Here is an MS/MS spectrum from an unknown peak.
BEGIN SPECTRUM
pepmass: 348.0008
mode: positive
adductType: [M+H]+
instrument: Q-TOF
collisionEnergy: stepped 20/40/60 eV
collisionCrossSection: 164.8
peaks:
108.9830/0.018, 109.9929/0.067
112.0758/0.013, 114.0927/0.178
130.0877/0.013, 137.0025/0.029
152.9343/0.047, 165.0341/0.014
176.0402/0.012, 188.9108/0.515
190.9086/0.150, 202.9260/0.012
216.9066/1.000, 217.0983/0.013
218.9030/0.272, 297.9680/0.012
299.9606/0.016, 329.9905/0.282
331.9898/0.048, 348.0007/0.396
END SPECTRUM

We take [M+H]+, so the intact neutral weighs 348.0008 - 1.0073 = 346.9935 Da.
The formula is C13H15BrClNO3 (+3.3 ppm, RDBE 6).
Given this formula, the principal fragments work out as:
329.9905 C13H14BrClNO2+, loss of water (H2O)
216.9066 C7H3BrClO+, loss of C6H13NO2
188.9108 C6H3BrCl+, loss of C7H13NO3
114.0927 C6H12NO+, loss of C7H4BrClO2
109.9929 C6H3Cl+, loss of C7H13BrNO3
Give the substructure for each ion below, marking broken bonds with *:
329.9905 *CC1CC(OC)CN1C(=O)c1cc(Cl)ccc1Br
216.9066 *C(=O)c1cc(Cl)ccc1Br
188.9108 *c1cc(Cl)ccc1Br
114.0927 *CC1CC(OC)CN1*
The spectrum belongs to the C13H15BrClNO3 compound COC1CC(CO)N(C(=O)c2cc(Cl)ccc2Br)C1.
